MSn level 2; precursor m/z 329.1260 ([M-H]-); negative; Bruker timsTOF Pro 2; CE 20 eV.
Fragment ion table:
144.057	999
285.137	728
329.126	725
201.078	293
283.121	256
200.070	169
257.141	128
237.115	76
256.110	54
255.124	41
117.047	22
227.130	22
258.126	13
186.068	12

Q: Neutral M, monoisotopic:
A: 330.1328
Q: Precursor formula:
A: C16H17N4O4-
Q: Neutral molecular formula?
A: C16H18N4O4
Q: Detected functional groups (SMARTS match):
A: carboxylic acid; amide; benzene ring
Q: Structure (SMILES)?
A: O=C(O)CN(C(=O)c1ccc(-n2cncn2)cc1)C1CCOCC1
